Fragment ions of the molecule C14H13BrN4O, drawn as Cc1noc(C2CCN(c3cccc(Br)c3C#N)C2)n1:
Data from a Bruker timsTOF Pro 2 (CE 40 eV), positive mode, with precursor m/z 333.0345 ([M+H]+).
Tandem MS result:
abundant: 231.9758 [C11H7BrN+], 274.9822 [C12H8BrN2O+], 168.0687 [C11H8N2+], 206.9562 [C8H4BrN2+], 125.0716 [C6H9N2O+], 246.9868 [C11H8BrN2+]
less abundant: 259.9709, 169.0765 [C11H9N2+]
